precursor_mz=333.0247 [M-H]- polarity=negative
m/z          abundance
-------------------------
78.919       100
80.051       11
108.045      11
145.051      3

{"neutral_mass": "334.0317", "formula": "C15H15BrN2O2", "fragments": "108.045 C6H6NO-, 80.051 C5H6N-, 78.919 Br-", "diagnostic_ions": "78.919 = bromide", "name": "N-[(2-bromo-3-methylphenyl)methyl]-1-methyl-2-oxo-1,2-dihydropyridine-4-carboxamide", "smiles": "Cc1cccc(CNC(=O)c2ccn(C)c(=O)c2)c1Br", "instrument": "Bruker timsTOF Pro 2", "collision_energy": "40 eV", "ccs": "175.0"}
